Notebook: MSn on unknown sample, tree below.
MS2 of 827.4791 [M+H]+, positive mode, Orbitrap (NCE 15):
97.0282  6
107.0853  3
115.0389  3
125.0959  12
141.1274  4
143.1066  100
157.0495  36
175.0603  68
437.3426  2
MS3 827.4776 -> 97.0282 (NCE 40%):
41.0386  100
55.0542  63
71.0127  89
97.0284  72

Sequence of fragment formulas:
C43H71O15+ -(C38H66O13)-> C5H5O2+
Formula	C43H70O15
Class	Steroidal glycosides
Smiles	CC(=O)OC1C(OC2CCC34CC35CCC3(C)C(C6(C)CCC(C(C)(C)O)O6)C(O)CC3(C)C5CC(OC3OC(CO)C(O)C(O)C3O)C4C2(C)C)OCC(O)C1O
Name	Astragaloside II
